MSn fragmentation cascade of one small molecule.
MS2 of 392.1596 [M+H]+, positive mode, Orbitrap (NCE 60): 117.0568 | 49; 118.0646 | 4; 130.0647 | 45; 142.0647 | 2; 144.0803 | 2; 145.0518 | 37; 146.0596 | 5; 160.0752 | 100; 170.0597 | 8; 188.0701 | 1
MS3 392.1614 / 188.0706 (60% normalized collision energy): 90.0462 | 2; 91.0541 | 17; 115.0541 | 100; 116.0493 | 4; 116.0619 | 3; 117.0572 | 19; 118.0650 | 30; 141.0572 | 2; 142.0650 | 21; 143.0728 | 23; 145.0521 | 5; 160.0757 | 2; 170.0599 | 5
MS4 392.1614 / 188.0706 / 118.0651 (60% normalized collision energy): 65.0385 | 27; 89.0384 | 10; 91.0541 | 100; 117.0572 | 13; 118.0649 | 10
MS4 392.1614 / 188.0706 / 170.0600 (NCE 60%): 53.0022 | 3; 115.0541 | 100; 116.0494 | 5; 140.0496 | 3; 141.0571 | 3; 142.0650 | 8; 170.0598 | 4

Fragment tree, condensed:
C22H22N3O4+, minus C11H12N2O2 gives C11H10NO2+, minus C3H2O2 gives C8H8N+
C22H22N3O4+, minus C11H12N2O2 gives C11H10NO2+, minus H2O gives C11H8NO+
Deduce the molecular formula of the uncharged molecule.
C22H21N3O4
Q: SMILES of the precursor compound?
COc1ccc2c(ccn2CC(=O)NC(Cc2c[nH]c3ccccc23)C(=O)O)c1
